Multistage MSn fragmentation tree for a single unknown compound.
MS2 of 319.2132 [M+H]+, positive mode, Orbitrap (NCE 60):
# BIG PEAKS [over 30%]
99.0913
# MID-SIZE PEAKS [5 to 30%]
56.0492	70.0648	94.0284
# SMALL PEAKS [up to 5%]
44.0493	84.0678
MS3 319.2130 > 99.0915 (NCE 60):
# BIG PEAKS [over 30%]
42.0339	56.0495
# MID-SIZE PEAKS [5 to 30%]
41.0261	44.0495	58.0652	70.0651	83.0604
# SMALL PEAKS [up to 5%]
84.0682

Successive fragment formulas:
C17H27N4O2+ -(C12H16N2O2)-> C5H11N2+
formula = C17H26N4O2
smiles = C1CCCN(C(=O)CN2CCN(C(=O)c3ccc[nH]3)CC2)C1C
